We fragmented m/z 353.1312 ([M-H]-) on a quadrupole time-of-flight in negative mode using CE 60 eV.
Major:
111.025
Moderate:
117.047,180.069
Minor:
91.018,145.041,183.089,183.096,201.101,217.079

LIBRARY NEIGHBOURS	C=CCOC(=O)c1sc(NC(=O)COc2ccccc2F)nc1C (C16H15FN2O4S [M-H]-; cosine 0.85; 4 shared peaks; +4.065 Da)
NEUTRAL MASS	354.1380
FORMULA	C20H19FN2O3
FRAGMENTS	111.025 C6H4FO-; 91.018 C6H3O-
GROUPS	amide, lactam, benzene ring, aryl fluoride
SMILES	O=C(COc1ccccc1F)N1c2ccccc2NC(=O)C12CCCC2
